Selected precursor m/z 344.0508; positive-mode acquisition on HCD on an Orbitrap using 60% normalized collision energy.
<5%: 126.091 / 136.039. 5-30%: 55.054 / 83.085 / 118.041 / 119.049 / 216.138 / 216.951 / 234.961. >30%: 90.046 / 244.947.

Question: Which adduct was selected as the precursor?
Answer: [M+H]+
Question: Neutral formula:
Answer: C14H18INO
Question: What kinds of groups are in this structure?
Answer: amide, benzene ring, piperidine
Question: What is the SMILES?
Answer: Cc1ccc(C(=O)N2CCC(C)CC2)cc1I
